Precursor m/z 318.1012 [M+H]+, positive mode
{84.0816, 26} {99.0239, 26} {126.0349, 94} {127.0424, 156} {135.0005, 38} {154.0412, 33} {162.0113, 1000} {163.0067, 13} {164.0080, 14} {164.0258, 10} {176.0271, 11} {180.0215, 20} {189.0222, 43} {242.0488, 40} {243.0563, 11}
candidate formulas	C9H15F4N5OS (+1.8 ppm), C16H16ClN3O2 (+2.6 ppm), C10H17F2NO8 (+5.4 ppm), C14H20FNO2S2 (+6.2 ppm); 54 CHNOPSFCl formulas within 10 ppm
formula	C16H16ClN3O2
fragments	242.0488 C13H9ClN3+; 189.0222 C10H6ClN2+; 162.0113 C9H5ClN+; 127.0424 C9H5N+; 126.0349 C9H4N+
diagnostic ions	84.0816 = tetrahydropyridinium (piperidine type)
rdbe	10
groups	amide, lactam, benzene ring, pyridine, aryl chloride
smiles	O=C1CCCC(CNC(=O)c2ccc3ccc(Cl)cc3n2)N1
instrument	Bruker timsTOF Pro 2
collision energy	60 eV
